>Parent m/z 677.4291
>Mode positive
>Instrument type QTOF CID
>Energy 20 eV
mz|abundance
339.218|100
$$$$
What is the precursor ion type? [2M+H]+
Formula: C20H26N4O
What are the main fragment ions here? 339.218 C20H27N4O+
Best-matching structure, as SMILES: O=C(NC1CCc2cn[nH]c2C1)c1ccc(N2CCCCCC2)cc1
